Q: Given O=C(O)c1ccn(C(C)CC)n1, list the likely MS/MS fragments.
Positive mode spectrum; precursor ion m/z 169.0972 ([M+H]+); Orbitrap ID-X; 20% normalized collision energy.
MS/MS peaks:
HIGH (30-100%): [169.097 [C8H13N2O2+] 95.024 [C4H3N2O+] 113.034 [C4H5N2O2+]]
MID (5-30%): [151.087 [C8H11N2O+] 57.070 [C4H9+] 123.091 [C7H11N2+] 127.050 [C5H7N2O2+]]
LOW (0-5%): [109.076 [C6H9N2+] 109.015]
